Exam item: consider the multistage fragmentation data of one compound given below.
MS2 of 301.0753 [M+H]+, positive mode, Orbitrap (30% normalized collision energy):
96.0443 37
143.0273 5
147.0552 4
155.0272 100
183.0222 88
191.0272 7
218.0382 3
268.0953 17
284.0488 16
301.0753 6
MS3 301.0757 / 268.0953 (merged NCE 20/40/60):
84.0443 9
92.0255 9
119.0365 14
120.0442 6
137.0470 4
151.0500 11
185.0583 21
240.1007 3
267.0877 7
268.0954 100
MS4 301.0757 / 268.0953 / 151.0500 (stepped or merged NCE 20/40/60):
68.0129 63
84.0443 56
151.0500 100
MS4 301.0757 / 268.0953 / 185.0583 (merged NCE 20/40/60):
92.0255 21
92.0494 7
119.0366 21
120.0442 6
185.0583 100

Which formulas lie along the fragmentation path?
C14H13N4O2S+, minus HS gives C14H12N4O2+
Deduce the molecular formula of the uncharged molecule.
C14H12N4O2S
Which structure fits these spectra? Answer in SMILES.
Cc1cc(=O)nc(SCC(=O)Nc2ccccc2C#N)[nH]1
